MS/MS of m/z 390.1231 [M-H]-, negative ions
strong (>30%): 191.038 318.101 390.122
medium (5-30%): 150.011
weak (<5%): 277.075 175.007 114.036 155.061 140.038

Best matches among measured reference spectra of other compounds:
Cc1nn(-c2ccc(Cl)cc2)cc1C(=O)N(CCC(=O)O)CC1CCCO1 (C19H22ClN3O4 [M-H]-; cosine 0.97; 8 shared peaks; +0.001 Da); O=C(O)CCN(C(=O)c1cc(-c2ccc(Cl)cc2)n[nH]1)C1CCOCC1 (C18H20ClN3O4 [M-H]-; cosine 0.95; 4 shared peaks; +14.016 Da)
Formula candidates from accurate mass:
C19H22ClN3O4 (+1.3 ppm), C13H14F5N9 (+2.9 ppm), C20H25NO3S2 (+7.1 ppm), C17H23F2NO5S (+9.9 ppm); 128 CHNOPSFCl formulas within 10 ppm
Elemental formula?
C19H22ClN3O4
Formula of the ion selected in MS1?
C19H21ClN3O4-
Major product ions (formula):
318.101 C16H17ClN3O2-, 191.038 C10H8ClN2-
For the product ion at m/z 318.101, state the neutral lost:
C3H4O2
Functional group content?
carboxylic acid, amide, benzene ring, pyrazole, aryl chloride
Structure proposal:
Cc1nn(-c2ccc(Cl)cc2)cc1C(=O)N(CCC(=O)O)C1CCOCC1
MS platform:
Bruker timsTOF Pro 2
Collision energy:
20/40/60 eV combined
Collision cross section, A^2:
198.4
